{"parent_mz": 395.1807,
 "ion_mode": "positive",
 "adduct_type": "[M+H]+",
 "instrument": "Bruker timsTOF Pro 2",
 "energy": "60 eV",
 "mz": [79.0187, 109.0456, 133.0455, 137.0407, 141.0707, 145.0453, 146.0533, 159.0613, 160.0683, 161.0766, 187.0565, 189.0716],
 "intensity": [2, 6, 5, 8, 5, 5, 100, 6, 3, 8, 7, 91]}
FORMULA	C20H27FN2O3S
GROUPS	tertiary amine; sulfonamide; benzene ring; piperidine; furan; aryl fluoride
SMILES	Cc1c(F)cccc1-c1ccc(CN2CCCC(CN(C)S(C)(=O)=O)C2)o1
